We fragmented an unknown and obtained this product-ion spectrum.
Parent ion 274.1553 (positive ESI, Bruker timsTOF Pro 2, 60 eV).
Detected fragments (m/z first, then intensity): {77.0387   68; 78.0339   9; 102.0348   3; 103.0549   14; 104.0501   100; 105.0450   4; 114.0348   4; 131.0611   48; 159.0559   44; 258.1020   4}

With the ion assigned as [M+H]+, the free molecule has mass 274.1553 - 1.0073 = 273.1480.
The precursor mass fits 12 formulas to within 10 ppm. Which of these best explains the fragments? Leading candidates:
C15H19N3O2 +1.1 ppm, 99%
C8H19N9S -1.4 ppm, 66%
C8H16FN9O +6.7 ppm, 80%
Fragment-based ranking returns C15H19N3O2; error = +1.1 ppm, RDBE = 8.
MS2 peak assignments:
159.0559 C9H7N2O+, loss of C6H13NO
131.0611 C8H7N2+, loss of C7H13NO2
114.0348 C8H4N+, loss of C7H16N2O2
78.0339 C5H4N+, loss of C10H16N2O2
77.0387 C6H5+, loss of C9H15N3O2; phenyl
Fragment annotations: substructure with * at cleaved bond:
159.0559 *C(=O)c1n[nH]c2c(C)cccc12
131.0611 *c1n[nH]c2c(C)cccc12
Output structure Cc1cccc2c(C(=O)N3CCCOC(C)C3)n[nH]c12, formula C15H19N3O2.
